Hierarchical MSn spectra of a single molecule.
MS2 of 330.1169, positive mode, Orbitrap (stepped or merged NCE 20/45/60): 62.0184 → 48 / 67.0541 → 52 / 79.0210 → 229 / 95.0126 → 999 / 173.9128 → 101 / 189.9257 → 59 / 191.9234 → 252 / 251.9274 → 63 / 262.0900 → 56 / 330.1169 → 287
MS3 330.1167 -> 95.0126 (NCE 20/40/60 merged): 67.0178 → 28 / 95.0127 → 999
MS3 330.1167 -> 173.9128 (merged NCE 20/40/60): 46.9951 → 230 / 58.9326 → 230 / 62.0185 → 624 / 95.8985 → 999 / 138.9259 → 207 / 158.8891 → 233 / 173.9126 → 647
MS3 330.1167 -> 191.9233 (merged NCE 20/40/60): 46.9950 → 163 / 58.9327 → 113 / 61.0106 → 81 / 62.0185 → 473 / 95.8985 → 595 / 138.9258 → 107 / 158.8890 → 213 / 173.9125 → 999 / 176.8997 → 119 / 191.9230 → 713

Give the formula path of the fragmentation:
C18H20NO3S+ -(C13H17NOS)-> C5H3O2+
Adduct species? [M+H-H2O]+
Molecular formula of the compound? C18H21NO4S
Structure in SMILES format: CC(C)(C)C1CCc2c(sc(NC(=O)c3ccco3)c2C(=O)O)C1
Proposed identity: CaCCinh-A01
